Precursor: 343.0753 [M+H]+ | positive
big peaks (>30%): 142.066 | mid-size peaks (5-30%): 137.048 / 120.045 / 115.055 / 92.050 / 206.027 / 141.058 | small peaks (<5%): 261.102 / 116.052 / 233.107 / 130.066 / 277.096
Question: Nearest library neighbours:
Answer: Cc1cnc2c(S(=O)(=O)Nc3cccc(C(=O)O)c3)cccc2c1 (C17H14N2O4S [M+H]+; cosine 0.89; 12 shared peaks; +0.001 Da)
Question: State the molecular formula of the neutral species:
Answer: C17H14N2O4S
Question: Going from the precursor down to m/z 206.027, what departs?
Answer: C7H7NO2
Question: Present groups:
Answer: carboxylic acid, aniline nitrogen, sulfonamide, benzene ring, pyridine
Question: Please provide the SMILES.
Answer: Cc1cc(S(=O)(=O)Nc2cccc(C(=O)O)c2)c2ncccc2c1
Question: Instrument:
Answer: Bruker timsTOF Pro 2
Question: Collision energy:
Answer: 40 eV
Question: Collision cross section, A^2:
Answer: 170.0
